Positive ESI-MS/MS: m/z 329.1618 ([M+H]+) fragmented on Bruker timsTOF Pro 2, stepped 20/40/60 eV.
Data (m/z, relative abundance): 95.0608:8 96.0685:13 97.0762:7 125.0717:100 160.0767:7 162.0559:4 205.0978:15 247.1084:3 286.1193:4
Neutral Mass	328.1535
Precursor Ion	C17H21N4O3+
Fragments	286.1193 C15H16N3O3+; 205.0978 C11H13N2O2+; 162.0559 C9H8NO2+; 160.0767 C10H10NO+; 125.0717 C6H9N2O+; 97.0762 C5H9N2+; 96.0685 C5H8N2+; 95.0608 C5H7N2+
Formula	C17H20N4O3
Rdbe	10
Groups	amide; lactam; alcohol; benzene ring; pyrazole
Smiles	CN1CC(C(=O)NC(CO)c2cnn(C)c2)c2ccccc2C1=O
